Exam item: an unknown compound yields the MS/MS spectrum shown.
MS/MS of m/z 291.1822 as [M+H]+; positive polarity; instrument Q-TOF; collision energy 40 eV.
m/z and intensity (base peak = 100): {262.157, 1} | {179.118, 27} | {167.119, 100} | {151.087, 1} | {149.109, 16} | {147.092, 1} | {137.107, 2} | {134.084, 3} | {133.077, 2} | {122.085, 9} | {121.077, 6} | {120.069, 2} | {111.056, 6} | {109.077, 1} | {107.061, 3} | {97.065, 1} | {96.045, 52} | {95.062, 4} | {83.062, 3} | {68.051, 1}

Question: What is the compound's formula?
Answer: C15H22N4O2
Question: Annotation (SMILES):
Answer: c1(CNCC2CCCOC2c2nccn2C)cnc(C)o1
